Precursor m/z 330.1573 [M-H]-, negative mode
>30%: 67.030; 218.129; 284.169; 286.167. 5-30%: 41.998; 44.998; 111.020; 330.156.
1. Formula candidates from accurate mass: C16H21N5O3 (+0.4 ppm), C10H27Cl2N7O (-2.5 ppm), C11H21F4N5O2 (+4.3 ppm), C14H26N3O4P (-4.6 ppm); 18 CHNOPSFCl formulas within 5 ppm
2. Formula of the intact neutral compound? C16H21N5O3
3. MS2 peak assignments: 286.167 C15H20N5O-; 218.129 C12H16N3O-; 111.020 C4H3N2O2-; 67.030 C3H3N2-; 44.998 CHO2-; 41.998 CNO-
4. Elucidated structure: n1cc(C(=O)O)cn1C1CCN(C(=O)c2cc(CCC)[nH]n2)CC1
5. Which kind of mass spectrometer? Orbitrap ID-X
6. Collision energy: NCE 30%
